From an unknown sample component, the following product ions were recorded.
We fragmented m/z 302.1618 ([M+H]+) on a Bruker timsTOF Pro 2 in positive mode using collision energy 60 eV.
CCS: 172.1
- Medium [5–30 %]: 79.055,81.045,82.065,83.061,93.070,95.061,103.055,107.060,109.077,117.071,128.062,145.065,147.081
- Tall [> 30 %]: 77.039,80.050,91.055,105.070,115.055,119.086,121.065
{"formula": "C15H19N5O2", "smiles": "Cc1ccc2c(c1)CN(Cc1cn(CC(N)=O)nn1)CCO2"}
